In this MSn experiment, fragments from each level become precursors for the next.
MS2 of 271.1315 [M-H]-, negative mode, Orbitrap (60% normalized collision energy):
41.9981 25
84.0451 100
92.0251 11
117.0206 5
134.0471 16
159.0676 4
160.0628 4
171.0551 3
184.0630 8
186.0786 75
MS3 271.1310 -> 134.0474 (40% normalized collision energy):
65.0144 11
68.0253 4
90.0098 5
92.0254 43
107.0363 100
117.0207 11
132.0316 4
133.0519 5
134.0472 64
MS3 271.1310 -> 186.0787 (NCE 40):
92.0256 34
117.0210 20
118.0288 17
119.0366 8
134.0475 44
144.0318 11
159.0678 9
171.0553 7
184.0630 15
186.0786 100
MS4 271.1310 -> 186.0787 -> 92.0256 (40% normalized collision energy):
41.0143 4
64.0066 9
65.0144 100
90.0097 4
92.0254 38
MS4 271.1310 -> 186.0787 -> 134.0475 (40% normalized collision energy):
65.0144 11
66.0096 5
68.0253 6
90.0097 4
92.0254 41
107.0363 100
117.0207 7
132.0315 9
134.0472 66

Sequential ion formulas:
C13H15N6O- -(C8H11NO)-> C5H4N5-
C13H15N6O- -(C4H7NO)-> C9H8N5- -(C4H4)-> C5H4N5-
formula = C13H16N6O
smiles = O=C1CCCN1C1CCN(c2ncnc3nc[nH]c23)C1
